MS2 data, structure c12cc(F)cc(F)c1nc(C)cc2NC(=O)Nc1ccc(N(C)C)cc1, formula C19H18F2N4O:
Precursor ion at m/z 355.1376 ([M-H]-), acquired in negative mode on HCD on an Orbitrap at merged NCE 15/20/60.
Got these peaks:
153.0266  9, 173.0519  5 <C10H6FN2->, 193.0579  100 <C10H7F2N2->, 355.1366  6 <C19H17F2N4O->
